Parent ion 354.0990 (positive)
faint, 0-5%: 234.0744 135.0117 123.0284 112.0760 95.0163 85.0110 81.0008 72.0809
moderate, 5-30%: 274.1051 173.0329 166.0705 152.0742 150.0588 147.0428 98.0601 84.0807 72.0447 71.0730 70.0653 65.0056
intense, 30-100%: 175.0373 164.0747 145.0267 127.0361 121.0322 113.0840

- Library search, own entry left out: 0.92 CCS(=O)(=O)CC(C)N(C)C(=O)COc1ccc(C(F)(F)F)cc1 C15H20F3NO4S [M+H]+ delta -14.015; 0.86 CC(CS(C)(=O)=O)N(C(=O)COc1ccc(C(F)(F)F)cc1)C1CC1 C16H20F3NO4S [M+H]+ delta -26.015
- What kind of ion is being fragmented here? [M+H]+
- Neutral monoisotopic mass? 353.0909
- Which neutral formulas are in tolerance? C10H20N5O5PS (-1.6 ppm), C14H18F3NO4S (+2.4 ppm), C17H15N5O2S (-8.3 ppm); 98 CHNOPSFCl formulas within 10 ppm
- Formula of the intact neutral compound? C14H18F3NO4S
- SMILES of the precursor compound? CC(CS(C)(=O)=O)N(C)C(=O)COc1ccc(C(F)(F)F)cc1
- Which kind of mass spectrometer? Bruker timsTOF Pro 2
- Which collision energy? 40 eV
- CCS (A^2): 178.3
